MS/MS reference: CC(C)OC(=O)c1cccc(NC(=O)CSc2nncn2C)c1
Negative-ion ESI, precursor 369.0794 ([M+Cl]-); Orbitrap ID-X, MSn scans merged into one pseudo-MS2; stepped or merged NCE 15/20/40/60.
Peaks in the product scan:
Mass	Abundance	ion
55.0299	10
57.9755	33	CNS-
82.0410	23	C3H4N3-
114.0130	100	C3H4N3S-
128.0289	3	C4H6N3S-
235.0435	4	C12H11O3S-
259.1199	16
333.1026	40	C15H17N4O3S-
